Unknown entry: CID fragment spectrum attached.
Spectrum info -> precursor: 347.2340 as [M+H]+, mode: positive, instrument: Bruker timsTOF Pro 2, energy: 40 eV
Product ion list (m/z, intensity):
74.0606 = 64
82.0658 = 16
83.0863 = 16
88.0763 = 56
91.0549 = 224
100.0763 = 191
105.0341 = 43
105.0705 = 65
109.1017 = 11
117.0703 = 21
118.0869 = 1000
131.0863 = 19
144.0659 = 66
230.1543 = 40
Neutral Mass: 346.2256
Precursor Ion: C20H31N2O3+
Fragments: 144.0659 C6H10NO3+; 118.0869 C5H12NO2+; 105.0705 C8H9+; 100.0763 C5H10NO+; 91.0549 C7H7+
Diagnostic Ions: 100.0763 = methylene-morpholinium
Formula: C20H30N2O3
Rdbe: 7
Groups: alcohol, urea, benzene ring, morpholine
Smiles: O=C(NCC1(c2ccccc2)CCCCCC1)N1CCOC(CO)C1
